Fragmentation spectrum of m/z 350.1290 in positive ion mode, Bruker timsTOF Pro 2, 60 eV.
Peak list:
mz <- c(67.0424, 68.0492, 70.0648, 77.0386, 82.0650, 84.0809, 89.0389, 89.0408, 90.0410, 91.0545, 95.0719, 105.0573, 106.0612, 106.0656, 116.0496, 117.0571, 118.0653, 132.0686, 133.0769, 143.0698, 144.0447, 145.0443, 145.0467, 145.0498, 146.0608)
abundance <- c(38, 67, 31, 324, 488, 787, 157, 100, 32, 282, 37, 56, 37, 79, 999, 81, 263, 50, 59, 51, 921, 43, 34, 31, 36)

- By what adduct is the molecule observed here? [M+H]+
- What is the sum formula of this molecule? C15H19N5O3S
- Candidate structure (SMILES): CS(=O)(=O)N1CCC(NC(=O)c2cn(-c3ccccc3)nn2)CC1
